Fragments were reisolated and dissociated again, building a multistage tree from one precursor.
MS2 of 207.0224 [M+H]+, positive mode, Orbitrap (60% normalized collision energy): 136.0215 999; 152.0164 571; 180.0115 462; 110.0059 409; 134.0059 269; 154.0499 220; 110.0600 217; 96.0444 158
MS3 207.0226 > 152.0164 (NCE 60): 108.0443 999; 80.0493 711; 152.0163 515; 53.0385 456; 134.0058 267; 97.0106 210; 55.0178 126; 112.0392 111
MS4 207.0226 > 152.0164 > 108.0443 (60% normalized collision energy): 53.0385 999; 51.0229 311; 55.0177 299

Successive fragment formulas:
C9H7N2O2S+ -(C2HNO)-> C7H6NOS+ -(CS)-> C6H6NO+
formula: C9H6N2O2S
smiles: O=C(O)c1ccc(-c2cscn2)nc1
